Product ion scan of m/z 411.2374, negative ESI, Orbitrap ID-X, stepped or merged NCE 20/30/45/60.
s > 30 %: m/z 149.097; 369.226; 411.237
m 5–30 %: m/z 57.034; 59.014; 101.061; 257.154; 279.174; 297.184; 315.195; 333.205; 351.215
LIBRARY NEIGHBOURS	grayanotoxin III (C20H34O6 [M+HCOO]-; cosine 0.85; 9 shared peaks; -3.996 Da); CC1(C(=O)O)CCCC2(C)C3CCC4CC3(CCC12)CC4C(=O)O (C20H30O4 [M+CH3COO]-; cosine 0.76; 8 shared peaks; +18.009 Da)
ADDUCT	[M-H]-
FORMULA	C22H36O7
FRAGMENTS	369.226 C20H33O6-; 351.215 C20H31O5-; 297.184 C20H25O2-; 149.097 C10H13O-; 57.034 C3H5O-
NEUTRAL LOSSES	C2H2O (ketene) to 369.226, C2H4O2 (acetic acid) to 351.215
CLASS	Prenol lipids / Diterpenoids
SMILES	C12CCC3C(OC(C)=O)C1(CC(O)C1(O)C(CC(O)C1(C)C)C2(C)O)CC3(C)O
NAME	Grayanotoxin i
REPORTED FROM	Eubotryoides grayana, Rhododendron luteum and others
